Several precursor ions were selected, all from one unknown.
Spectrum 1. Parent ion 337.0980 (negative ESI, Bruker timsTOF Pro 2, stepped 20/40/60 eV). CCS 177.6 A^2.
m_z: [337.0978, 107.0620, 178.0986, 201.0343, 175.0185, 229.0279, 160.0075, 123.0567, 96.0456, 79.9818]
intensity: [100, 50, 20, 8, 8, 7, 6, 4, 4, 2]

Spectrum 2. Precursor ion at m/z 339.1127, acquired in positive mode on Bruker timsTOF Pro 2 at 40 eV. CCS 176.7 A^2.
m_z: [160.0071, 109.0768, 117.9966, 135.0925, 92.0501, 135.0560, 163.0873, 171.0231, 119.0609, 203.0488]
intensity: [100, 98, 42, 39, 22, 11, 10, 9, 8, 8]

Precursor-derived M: 338.1053 from 337.0980 as [M-H]-, 338.1054 from 339.1127 as [M+H]+.
Question: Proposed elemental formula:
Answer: C14H18N4O4S
Question: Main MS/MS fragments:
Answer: from the [M-H]- precursor, 229.0279 C8H9N2O4S-, 201.0343 C7H9N2O3S-, 178.0986 C9H12N3O-, 175.0185 C5H7N2O3S-, 107.0620 C6H7N2-
Question: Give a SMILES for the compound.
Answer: Cc1cccc(NC(=O)C(C)NS(=O)(=O)c2c(C)noc2C)n1
